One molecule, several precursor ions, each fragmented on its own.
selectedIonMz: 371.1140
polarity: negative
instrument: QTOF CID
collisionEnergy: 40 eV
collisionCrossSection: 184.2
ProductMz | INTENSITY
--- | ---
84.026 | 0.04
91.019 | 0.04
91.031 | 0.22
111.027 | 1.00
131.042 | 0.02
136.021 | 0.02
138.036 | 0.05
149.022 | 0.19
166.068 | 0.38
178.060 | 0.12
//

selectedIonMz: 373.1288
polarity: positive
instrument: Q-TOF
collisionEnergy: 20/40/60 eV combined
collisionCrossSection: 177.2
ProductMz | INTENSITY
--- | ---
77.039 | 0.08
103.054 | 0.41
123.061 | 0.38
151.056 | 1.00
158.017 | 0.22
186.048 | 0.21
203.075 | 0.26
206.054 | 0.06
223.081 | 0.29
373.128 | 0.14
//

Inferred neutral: 372.1213 from 371.1140 as [M-H]-, 372.1215 from 373.1288 as [M+H]+
Elemental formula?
C16H16F4N4O2
Peak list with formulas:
from the [M-H]- precursor, 178.060 C6H7F3N3-, 166.068 C9H9FNO-, 138.036 C7H5FNO-, 91.031 C5H3N2-, 91.019 C6H3O-
Can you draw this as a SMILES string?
CCn1ncc(NC(=O)NC2CCOc3c(F)cccc32)c1C(F)(F)F
Name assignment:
3-[1-ethyl-5-(trifluoromethyl)-1H-pyrazol-4-yl]-1-[(4S)-8-fluoro-3,4-dihydro-2H-1-benzopyran-4-yl]urea
